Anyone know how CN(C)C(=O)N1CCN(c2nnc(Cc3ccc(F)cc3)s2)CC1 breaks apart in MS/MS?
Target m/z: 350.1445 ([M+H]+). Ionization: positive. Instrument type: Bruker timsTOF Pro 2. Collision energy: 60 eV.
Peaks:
72.0448;522 (C3H6NO+) / 83.0294;47 / 109.0456;999 (C7H6F+) / 134.0410;48 /
135.0475;39 / 236.0660;25 (C11H11FN3S+)
CCS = 181.8
